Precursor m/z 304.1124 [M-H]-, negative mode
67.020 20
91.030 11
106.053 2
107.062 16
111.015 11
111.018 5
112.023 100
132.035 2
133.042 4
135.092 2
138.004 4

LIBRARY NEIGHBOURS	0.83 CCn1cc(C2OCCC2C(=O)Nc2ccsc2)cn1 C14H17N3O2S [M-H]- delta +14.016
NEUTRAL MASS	305.1198
FORMULA	C15H19N3O2S
FRAGMENTS	112.023 C5H6NS-, 111.015 C5H5NS-, 107.062 C6H7N2-, 91.030 C5H3N2-, 67.020 C4H3O-
SMILES	CCn1cc(C2OCCC2C(=O)Nc2cscc2C)cn1
INSTRUMENT	Bruker timsTOF Pro 2
COLLISION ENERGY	60 eV
CCS	175.1
